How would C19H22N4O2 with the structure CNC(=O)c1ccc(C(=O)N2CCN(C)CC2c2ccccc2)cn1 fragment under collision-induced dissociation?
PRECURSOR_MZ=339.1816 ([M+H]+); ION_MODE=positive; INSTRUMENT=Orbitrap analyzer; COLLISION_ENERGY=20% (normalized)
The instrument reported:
# high, above 30% of base peak
206.0927 [C10H12N3O2+],134.0965 [C9H12N+]
# mid, 5-30%
339.1819 [C19H23N4O2+],220.1084 [C11H14N3O2+]
# low, below 5%
220.1449
